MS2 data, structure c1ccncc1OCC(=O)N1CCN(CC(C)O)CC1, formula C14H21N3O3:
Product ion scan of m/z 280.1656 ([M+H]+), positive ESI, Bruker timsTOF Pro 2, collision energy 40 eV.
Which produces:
strong (>30%): 84.0680 [C4H8N2+] 86.0600 [C4H8NO+] 97.0762 [C5H9N2+] 99.0919 [C5H11N2+] 100.0761 [C5H10NO+] 125.1069 [C7H13N2+] 139.0873 [C7H11N2O+]
medium (5-30%): 68.0493 [C4H6N+] 70.0648 [C4H8N+] 78.0338 [C5H4N+] 82.0650 [C5H8N+] 83.0602 [C4H7N2+] 84.0809 [C5H10N+] 96.0442 [C5H6NO+] 108.0454 [C6H6NO+] 114.0920 [C6H12NO+]
